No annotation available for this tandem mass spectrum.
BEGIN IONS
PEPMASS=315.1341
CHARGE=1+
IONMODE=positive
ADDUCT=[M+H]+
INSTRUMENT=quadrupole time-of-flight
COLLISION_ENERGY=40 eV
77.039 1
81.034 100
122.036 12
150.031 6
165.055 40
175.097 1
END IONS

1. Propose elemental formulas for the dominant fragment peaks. 165.055 C9H9O3+, 150.031 C8H6O3+, 122.036 C7H6O2+, 81.034 C5H5O+
2. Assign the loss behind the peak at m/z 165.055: C8H10N2O
3. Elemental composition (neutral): C17H18N2O4
4. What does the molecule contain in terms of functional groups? amide; methoxy; nitrile; benzene ring; furan
5. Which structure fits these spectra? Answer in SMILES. C(C#N)CN(Cc1ccco1)C(=O)c1cccc(OC)c1OC
